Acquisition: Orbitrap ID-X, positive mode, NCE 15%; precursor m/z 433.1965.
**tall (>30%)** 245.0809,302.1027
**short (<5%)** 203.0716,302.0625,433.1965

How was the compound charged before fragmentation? [M+H]+. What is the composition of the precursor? C22H29N2O7+. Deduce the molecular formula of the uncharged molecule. C22H28N2O7. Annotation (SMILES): Cc1c(CCC(=O)NCC(=O)NC(CC(C)C)C(=O)O)c(=O)oc2c(C)c(O)ccc12. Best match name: EiM07-28458.
